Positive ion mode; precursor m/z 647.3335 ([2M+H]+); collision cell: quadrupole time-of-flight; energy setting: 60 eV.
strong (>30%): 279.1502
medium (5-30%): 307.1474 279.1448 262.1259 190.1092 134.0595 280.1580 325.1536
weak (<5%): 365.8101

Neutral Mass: 323.1634
Precursor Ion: C38H43N6O4+
Fragments: 279.1502 C18H19N2O+, 134.0595 C8H8NO+
Formula: C19H21N3O2
Rdbe: 11
Groups: amide, aniline nitrogen, benzene ring
Smiles: CC1CC(C(N)=O)c2ccccc2N1Cc1ccc(C(N)=O)cc1
